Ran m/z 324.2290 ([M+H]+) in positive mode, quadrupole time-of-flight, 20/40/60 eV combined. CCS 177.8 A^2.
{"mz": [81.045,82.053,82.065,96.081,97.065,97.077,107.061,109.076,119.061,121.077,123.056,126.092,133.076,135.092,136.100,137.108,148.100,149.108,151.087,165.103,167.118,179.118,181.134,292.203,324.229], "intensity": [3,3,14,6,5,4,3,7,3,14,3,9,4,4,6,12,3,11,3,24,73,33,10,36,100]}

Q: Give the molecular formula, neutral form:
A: C17H29N3O3
Q: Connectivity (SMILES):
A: CCn1ccnc1C1OCCC1CNCC1(OC)CCOCC1
Q: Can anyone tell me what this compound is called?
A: {[(2R,3S)-2-(1-ethyl-1H-imidazol-2-yl)oxolan-3-yl]methyl}[(4-methoxyoxan-4-yl)methyl]amine
